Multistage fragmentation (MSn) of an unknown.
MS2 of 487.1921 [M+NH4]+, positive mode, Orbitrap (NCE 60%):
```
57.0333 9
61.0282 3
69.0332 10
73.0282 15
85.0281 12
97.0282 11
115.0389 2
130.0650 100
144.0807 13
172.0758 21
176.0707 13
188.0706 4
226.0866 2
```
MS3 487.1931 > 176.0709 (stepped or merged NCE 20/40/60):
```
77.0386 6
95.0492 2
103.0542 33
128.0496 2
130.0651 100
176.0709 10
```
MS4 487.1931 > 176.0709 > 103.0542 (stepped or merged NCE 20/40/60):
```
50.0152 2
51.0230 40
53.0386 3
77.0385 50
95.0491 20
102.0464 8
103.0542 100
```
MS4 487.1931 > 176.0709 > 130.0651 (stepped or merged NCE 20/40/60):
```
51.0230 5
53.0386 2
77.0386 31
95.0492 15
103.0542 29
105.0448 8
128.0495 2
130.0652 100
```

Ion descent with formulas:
C21H31N2O11+ -(C11H21NO9)-> C10H10NO2+ -(CH2O2)-> C9H8N+
- Suggest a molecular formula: C21H27NO11
- Please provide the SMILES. O=C(O)Cc1cn(C2OCC(O)C(O)C2OC2OC(CO)C(O)C(O)C2O)c2ccccc12
